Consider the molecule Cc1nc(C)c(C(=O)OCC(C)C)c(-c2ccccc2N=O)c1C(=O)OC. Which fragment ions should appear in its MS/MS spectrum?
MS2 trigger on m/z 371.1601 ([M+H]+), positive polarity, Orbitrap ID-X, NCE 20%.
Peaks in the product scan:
254.1056 (62, C15H14N2O2+), 268.0975 (20, C16H14NO3+), 270.1009 (100, C15H14N2O3+), 284.0929 (38, C16H14NO4+), 312.1482 (30, C18H20N2O3+), 315.0985 (21, C16H15N2O5+), 326.1396 (32, C19H20NO4+), 371.1613 (84, C20H23N2O5+)
